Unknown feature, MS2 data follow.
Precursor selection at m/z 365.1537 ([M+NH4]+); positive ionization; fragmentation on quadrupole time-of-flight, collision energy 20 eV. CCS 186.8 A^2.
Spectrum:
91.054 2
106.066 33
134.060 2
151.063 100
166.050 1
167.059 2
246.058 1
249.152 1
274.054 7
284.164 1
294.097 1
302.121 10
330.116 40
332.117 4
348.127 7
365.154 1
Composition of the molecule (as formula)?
C18H21NO4S
SMILES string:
CC(C)(C)c1ccccc1S(=O)(=O)Nc1cccc(CC(=O)O)c1
